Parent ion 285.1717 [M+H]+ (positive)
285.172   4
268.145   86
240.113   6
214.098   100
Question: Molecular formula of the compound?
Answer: C16H20N4O
Question: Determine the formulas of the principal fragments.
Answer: 268.145 C16H18N3O+; 240.113 C14H14N3O+; 214.098 C12H12N3O+
Question: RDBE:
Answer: 9
Question: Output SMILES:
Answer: c1cc(-c2ccc(OC)cc2)nc(N2CCC(N)CC2)n1
Question: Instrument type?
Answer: Orbitrap ID-X
Question: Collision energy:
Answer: NCE 30
